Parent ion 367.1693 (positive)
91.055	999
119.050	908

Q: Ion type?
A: [M+H]+
Q: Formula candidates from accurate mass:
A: C17H24FN4O2P (-0.2 ppm), C18H26N2O4S (+1.9 ppm), C15H24F2N2O6 (+4.9 ppm); 77 CHNOPSFCl formulas within 10 ppm
Q: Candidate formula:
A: C18H26N2O4S
Q: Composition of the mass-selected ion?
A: C18H27N2O4S+
Q: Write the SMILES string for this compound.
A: Cc1ccc(C(=O)N2CCC(NS(=O)(=O)CC3CCCO3)CC2)cc1
Q: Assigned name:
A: N-[1-(4-methylbenzoyl)piperidin-4-yl]-1-(oxolan-2-yl)methanesulfonamide
Q: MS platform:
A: Bruker timsTOF Pro 2
Q: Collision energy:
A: 60 eV
Q: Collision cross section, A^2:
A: 189.1
